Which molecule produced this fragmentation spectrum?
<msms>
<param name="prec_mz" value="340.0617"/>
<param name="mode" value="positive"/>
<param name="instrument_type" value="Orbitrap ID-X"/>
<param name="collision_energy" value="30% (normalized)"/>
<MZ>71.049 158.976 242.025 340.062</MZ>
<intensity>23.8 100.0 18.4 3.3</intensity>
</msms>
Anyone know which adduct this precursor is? [M+H]+. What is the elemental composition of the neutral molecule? C15H15Cl2N3O2. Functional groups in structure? amide, benzene ring, pyrazole, aryl chloride. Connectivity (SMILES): O=C(Nc1cnn(Cc2ccc(Cl)c(Cl)c2)c1)C1CCCO1. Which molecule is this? N-[1-(3,4-dichlorobenzyl)-1H-pyrazol-4-yl]tetrahydro-2-furancarboxamide.
